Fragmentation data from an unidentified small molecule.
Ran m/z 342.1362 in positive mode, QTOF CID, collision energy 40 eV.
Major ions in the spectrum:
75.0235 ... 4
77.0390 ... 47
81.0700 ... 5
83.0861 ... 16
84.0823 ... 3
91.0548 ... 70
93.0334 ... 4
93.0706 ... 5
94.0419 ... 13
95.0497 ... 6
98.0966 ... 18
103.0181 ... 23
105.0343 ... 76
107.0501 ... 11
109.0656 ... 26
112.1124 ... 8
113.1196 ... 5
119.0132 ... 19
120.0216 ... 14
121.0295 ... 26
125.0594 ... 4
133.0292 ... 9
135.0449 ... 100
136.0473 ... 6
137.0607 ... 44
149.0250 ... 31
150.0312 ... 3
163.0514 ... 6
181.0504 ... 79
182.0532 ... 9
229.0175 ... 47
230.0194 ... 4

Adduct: [M+H]+
Diagnostic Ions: 135.0449 = methylenedioxybenzyl or methoxybenzoyl; 105.0343 = benzoyl; 77.0390 = phenyl
Formula: C16H23NO5S
Rdbe: 6
Name: methyl 3-methoxy-4-{methyl[1-(1-methylcyclopropyl)ethyl]sulfamoyl}benzoate
Smiles: COC(=O)c1ccc(S(=O)(=O)N(C)C(C)C2(C)CC2)c(OC)c1
